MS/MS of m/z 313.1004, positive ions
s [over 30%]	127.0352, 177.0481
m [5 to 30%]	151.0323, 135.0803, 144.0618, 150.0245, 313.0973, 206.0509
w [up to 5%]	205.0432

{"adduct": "[M+H]+", "formula": "C17H16N2O2S", "fragments": "206.0509 C10H10N2OS+, 177.0481 C9H9N2S+, 151.0323 C7H7N2S+, 150.0245 C7H6N2S+, 135.0803 C9H11O+", "name": "N-(1,3-benzothiazol-2-yl)-2-(2-methylphenoxy)propanamide", "smiles": "Cc1ccccc1OC(C)C(=O)Nc1nc2ccccc2s1", "instrument": "Orbitrap ID-X", "collision_energy": "NCE 30"}
